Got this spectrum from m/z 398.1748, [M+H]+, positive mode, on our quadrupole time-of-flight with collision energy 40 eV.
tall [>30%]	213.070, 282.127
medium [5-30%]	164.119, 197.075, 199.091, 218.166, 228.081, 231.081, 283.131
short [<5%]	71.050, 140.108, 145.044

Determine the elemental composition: C18H27N3O5S. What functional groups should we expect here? carboxylic acid; sulfonamide; pyrrolidine; imidazole. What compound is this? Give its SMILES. CCc1nc(S(=O)(=O)N2CCC(C3CCCO3)C2C(=O)O)cn1CC1CC1.
